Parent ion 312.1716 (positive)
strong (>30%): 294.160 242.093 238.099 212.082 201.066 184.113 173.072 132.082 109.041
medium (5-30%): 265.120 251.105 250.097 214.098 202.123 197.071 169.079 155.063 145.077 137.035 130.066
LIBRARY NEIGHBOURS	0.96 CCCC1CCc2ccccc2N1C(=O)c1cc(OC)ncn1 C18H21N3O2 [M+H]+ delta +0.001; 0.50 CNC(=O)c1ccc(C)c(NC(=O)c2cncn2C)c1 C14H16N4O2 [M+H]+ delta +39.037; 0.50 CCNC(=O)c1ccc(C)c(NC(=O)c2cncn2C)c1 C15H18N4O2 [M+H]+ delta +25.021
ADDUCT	[M+H-H2O]+
CANDIDATE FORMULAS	C18H23N3O3 (+2.9 ppm), C16H25F2N3S (+3.5 ppm), C18H26ClF2N (+8.2 ppm); 34 CHNOPSFCl formulas within 10 ppm
FORMULA	C18H23N3O3
FRAGMENTS	242.093 C13H12N3O2+, 212.082 C12H10N3O+, 201.066 C11H9N2O2+
GROUPS	carboxylic acid, amide, pyridine
SMILES	Cc1cc(C(=O)NC(C(=O)O)C(C)C)c(C)n1Cc1ccncc1
INSTRUMENT	Bruker timsTOF Pro 2
COLLISION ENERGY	40 eV
CCS	174.5
